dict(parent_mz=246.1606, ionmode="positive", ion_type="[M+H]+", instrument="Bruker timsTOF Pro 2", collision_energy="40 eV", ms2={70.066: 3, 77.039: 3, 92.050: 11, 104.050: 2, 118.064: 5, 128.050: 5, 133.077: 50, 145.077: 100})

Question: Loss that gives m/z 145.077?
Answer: C5H11NO
Question: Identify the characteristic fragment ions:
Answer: 77.039 = phenyl
Question: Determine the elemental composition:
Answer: C14H19N3O
Question: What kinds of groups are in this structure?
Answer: secondary amine; benzene ring; imidazole
Question: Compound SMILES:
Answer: Cn1c(CNC2CCOCC2)nc2ccccc21
